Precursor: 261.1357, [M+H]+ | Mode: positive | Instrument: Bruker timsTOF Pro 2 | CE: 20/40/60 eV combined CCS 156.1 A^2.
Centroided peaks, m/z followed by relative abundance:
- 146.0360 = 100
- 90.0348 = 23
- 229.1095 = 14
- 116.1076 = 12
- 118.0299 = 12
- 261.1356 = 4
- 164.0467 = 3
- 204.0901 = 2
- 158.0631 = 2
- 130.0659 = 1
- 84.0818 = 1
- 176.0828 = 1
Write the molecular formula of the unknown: C13H16N4O2
Proposed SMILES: COCCN(C(=O)c1cccc2nn[nH]c12)C1CC1
